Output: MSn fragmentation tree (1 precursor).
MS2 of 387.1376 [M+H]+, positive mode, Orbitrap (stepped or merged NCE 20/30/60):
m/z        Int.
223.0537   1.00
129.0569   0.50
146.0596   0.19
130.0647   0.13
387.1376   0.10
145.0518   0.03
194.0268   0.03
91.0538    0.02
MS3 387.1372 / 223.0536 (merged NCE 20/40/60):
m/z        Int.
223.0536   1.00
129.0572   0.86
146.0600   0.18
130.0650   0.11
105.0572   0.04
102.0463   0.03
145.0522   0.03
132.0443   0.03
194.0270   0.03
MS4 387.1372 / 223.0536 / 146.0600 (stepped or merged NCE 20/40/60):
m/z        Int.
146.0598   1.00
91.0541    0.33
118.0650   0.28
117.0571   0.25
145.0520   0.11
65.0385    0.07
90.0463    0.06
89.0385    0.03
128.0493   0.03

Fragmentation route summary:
C20H23N2O4S+, minus C10H12O2 gives C10H11N2O2S+, minus CH3NOS gives C9H8NO+
Give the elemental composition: C20H22N2O4S
Elucidated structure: CCOc1ccc(C(CO)N(C)S(=O)(=O)c2cccc3cnccc23)cc1
Known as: N-[1-(4-ethoxyphenyl)-2-hydroxyethyl]-N-methylisoquinoline-5-sulfonamide
